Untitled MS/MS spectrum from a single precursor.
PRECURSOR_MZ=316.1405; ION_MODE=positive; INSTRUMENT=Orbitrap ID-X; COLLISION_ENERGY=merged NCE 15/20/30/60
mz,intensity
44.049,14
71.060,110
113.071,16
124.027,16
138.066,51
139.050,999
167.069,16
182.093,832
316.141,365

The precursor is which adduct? [M+H]+
Computed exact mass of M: 315.1331
Can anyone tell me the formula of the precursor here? C15H18N5O3+
Which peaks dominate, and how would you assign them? 182.093 C8H12N3O2+; 139.050 C6H7N2O2+; 138.066 C6H8N3O+; 71.060 C3H7N2+
Suggest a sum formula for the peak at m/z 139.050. C6H7N2O2+
What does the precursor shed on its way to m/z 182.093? C7H6N2O
Which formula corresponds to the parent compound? C15H17N5O3
Unsaturation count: 10
Groups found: amide; methoxy; furan; pyrazole
Can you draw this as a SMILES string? COc1nn(C)cc1C(=O)NCCn1cc(-c2ccco2)cn1
